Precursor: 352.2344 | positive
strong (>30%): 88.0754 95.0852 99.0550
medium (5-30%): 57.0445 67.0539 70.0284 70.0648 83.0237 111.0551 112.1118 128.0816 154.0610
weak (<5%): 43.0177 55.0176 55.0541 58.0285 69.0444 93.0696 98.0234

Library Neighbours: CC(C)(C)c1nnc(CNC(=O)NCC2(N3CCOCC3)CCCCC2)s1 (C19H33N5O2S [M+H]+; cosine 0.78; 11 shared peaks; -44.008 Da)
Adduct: [M+H]+
Formula: C17H29N5O3
Smiles: Cc1noc(CCNC(=O)NCC2(N3CCOCC3)CCCCC2)n1
Instrument: Orbitrap ID-X
Collision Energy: NCE 60
